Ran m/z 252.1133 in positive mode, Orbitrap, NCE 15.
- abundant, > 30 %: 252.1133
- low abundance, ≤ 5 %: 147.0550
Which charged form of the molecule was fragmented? [M+H]+
Which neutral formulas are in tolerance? C7H15ClFN7 (-0.5 ppm), C15H13N3O (+0.6 ppm), C7H14F5N3O (+1.3 ppm), C7H17N5O3S (+3.2 ppm), C12H14FN3O2 (-3.9 ppm)
Which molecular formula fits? C15H13N3O
Contained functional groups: amide, benzene ring, pyridine
SMILES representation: O=C(NCc1ccccc1)c1c[nH]c2ncccc12
